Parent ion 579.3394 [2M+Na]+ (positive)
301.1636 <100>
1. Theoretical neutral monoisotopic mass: 278.1743
2. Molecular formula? C14H22N4O2
3. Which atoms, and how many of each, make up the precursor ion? C28H44N8NaO4+
4. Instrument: Bruker timsTOF Pro 2
5. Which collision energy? 40 eV
6. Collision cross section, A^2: 235.3
